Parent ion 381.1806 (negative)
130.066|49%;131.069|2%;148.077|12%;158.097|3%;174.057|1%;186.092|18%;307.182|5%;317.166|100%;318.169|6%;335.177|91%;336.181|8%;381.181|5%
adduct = [M+HCOO]-
formula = C21H24N2O2
fragments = 335.177 C21H23N2O2-, 317.166 C21H21N2O-, 130.066 C9H8N-
groups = alcohol, urea, benzene ring
smiles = Cc1ccc2c(c1)C(NC(=O)NC1c3ccccc3CC1O)CCC2
instrument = Bruker timsTOF Pro 2
collision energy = 20 eV
ccs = 197.3
